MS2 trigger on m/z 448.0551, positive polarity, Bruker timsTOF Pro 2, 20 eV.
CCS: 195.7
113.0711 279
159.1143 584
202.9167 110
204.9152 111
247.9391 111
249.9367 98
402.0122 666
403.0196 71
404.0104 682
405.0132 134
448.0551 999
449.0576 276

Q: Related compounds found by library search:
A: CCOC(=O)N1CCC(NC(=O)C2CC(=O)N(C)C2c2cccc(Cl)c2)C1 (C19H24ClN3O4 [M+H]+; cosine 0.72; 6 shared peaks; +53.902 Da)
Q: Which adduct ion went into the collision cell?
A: [M+H]+
Q: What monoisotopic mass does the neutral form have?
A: 447.0464
Q: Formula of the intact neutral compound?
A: C16H22BrN3O5S
Q: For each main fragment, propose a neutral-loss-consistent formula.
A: 402.0122 C14H17BrN3O4S+, 247.9391 C7H7BrNO2S+, 202.9167 C6H4BrOS+, 159.1143 C7H15N2O2+, 113.0711 C5H9N2O+
Q: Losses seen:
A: C2H6O (ethanol) to 402.0122
Q: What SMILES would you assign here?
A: CCOC(=O)N1CCN(C(=O)CCNS(=O)(=O)c2ccc(Br)cc2)CC1
